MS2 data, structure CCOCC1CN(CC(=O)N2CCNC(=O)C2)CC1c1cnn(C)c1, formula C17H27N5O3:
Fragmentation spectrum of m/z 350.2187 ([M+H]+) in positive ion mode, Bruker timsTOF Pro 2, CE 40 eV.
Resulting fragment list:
mz <- c(82.065, 85.065, 95.061, 113.072, 121.077, 133.077, 135.093, 142.098, 176.119, 178.135, 179.119, 222.161)
intensity <- c(12, 12, 100, 11, 19, 28, 26, 16, 45, 17, 13, 45)
ann <- c("C5H8N+", "C5H9O+", "C5H7N2+", "C5H9N2O+", "C7H9N2+", "C8H9N2+", "C8H11N2+", "C6H12N3O+", "C10H14N3+", "C10H16N3+", "C10H15N2O+", "C12H20N3O+")
Ion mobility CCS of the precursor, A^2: 191.8
